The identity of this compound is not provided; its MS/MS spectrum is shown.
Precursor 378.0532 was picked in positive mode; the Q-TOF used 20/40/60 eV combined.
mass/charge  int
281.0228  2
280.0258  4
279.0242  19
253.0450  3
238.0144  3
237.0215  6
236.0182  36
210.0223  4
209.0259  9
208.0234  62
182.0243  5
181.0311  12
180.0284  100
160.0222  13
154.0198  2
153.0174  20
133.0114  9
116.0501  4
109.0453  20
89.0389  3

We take [M+H]+, so the intact neutral weighs 378.0532 - 1.0073 = 377.0459 Da.
166 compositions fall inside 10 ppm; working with C14H11F4N3O3S (+0.5 ppm; RDBE 9).
Peak-by-peak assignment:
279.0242 C12H8FN2O3S+, loss of C2H4F3N
236.0182 C11H7FNO2S+, loss of C3H5F3N2O
109.0453 C7H6F+, loss of C7H6F3N3O3S; fluorobenzyl
Final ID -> O=C(Cn1c(-c2ccccc2F)csc1=O)NC(=O)NCC(F)(F)F | C14H11F4N3O3S
